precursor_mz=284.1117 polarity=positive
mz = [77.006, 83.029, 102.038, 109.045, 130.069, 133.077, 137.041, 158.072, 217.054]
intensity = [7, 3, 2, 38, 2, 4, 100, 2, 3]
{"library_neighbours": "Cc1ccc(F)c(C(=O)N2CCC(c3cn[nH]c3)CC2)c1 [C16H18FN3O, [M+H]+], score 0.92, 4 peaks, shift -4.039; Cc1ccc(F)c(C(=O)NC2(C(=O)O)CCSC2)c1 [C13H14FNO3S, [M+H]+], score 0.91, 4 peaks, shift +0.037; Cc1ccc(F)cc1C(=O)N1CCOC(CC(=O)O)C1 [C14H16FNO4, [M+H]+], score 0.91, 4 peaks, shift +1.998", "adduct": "[M+H]+", "candidate_formulas": "C12H12F3N5 (-0.2 ppm), C14H18FNO2S (+0.7 ppm), C11H16F3NO4 (+4.5 ppm), C17H17NOS (+4.7 ppm), C11H17ClF3N3 (-6.7 ppm); 21 CHNOPSFCl formulas within 10 ppm", "formula": "C14H18FNO2S", "precursor_ion": "C14H19FNO2S+", "fragments": "137.041 C8H6FO+, 109.045 C7H6F+, 77.006 C2H5OS+", "rdbe": "6", "smiles": "C(=O)(c1ccc(F)c(C)c1)N1CCS(=O)C(C)(C)C1", "instrument": "Bruker timsTOF Pro 2", "collision_energy": "40 eV", "ccs": "162.5"}
